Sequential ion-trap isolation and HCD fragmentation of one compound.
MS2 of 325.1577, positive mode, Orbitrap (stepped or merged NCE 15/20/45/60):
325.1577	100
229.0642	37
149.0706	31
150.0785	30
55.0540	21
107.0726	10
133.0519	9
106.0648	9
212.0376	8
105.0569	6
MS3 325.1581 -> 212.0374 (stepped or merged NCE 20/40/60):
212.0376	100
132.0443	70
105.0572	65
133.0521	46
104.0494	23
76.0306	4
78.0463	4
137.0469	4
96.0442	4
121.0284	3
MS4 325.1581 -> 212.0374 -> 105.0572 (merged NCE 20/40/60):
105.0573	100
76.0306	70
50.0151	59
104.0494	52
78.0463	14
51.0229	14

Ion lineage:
C16H25N2O3S+ -(C7H15N)-> C9H10NO3S+ -(C2H3O3S)-> C7H7N+
Question: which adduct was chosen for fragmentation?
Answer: [M+H]+
Question: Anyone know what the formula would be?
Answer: C16H24N2O3S
Question: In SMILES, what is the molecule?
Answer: CN(c1ccc(C(=O)NC2CCCCCC2)cc1)S(C)(=O)=O
